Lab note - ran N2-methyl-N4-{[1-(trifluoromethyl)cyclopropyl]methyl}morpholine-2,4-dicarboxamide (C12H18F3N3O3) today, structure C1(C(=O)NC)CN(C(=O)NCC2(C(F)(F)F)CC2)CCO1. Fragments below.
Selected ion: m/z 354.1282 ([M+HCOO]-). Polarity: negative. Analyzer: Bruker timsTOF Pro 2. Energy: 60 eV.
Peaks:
mass_to_charge <- c(86.024, 143.082, 88.041, 109.041, 125.071, 100.040, 123.057, 68.050, 84.047, 95.032, 86.063)
ab <- c(999, 910, 749, 452, 322, 265, 178, 94, 70, 69, 51)
